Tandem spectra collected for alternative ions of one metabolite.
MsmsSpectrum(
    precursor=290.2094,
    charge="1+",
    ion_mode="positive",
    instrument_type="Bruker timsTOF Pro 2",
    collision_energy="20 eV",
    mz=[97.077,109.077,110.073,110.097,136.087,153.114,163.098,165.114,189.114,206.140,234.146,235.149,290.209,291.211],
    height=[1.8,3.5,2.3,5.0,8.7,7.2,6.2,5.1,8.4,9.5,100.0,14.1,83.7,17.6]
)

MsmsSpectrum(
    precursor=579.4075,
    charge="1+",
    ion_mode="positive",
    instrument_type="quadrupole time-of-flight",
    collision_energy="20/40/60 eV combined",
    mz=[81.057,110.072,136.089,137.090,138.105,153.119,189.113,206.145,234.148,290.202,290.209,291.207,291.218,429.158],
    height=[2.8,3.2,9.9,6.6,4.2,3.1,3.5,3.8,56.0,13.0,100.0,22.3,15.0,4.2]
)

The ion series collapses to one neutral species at 289.2021 from 290.2094 as [M+H]+, 289.2001 from 579.4075 as [2M+H]+.
Q: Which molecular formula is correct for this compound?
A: C14H23N7
Q: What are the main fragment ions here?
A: from the [M+H]+ precursor, 234.146 C10H16N7+; 165.114 C8H13N4+; 163.098 C8H11N4+; 153.114 C7H13N4+; 136.087 C7H10N3+
Q: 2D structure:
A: Cc1nc2n(n1)CC(NCc1cn(C(C)(C)C)nn1)CC2
